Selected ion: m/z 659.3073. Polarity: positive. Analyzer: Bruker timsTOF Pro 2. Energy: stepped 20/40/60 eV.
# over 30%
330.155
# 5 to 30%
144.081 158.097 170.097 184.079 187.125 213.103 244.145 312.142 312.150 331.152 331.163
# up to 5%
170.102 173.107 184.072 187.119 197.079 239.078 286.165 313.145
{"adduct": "[2M+H]+", "formula": "C16H19N5O3", "groups": "carboxylic acid; urea; benzene ring", "name": "1-[2-(ethylcarbamoyl)-1,2,3,4-tetrahydroisoquinolin-5-yl]-5-methyl-1H-1,2,3-triazole-4-carboxylic acid", "smiles": "CCNC(=O)N1CCc2c(cccc2-n2nnc(C(=O)O)c2C)C1"}
